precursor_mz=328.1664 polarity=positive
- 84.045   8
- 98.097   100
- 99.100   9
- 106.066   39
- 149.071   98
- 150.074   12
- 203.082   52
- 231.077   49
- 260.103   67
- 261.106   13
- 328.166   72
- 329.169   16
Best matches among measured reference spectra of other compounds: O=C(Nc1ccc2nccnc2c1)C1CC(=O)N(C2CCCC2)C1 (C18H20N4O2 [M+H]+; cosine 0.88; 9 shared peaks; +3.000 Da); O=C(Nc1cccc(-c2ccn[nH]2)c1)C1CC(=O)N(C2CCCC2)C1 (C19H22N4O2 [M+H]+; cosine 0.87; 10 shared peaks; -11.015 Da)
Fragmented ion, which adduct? [M+H]+
Neutral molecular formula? C18H21N3O3
What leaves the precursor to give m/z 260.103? C5H8
How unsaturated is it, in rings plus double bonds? 10
Structure, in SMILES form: O=C1NCc2ccc(NC(=O)C3CC(=O)N(C4CCCC4)C3)cc21
Instrument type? Bruker timsTOF Pro 2
Energy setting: 20/40/60 eV combined
Collision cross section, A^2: 179.3
